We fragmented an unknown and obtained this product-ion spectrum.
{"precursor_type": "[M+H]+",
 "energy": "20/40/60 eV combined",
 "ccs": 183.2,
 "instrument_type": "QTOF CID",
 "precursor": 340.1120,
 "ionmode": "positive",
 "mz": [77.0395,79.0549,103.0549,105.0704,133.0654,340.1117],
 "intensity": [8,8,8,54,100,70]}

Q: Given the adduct [M+H]+, what is the neutral mass? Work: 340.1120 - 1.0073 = 339.1047 Da.
formula_candidates=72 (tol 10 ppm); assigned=C18H17N3O2S; error=+1.7 ppm; rdbe=12
Key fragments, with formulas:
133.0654 C9H9O+, loss of C9H9N3OS
105.0704 C8H9+, loss of C10H9N3O2S
103.0549 C8H7+, loss of C10H11N3O2S
79.0549 C6H7+, loss of C12H11N3O2S
77.0395 C6H5+, loss of C12H13N3O2S; phenyl
Q: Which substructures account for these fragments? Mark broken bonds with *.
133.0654 *C(=O)c1cc(C)ccc1C
105.0704 *c1cc(C)ccc1C
103.0549 *c1cc(C)ccc1C
79.0549 *c1cccc(*)c1
Hence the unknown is COc1cccc(-c2nsc(NC(=O)c3cc(C)ccc3C)n2)c1, corresponding to C18H17N3O2S.
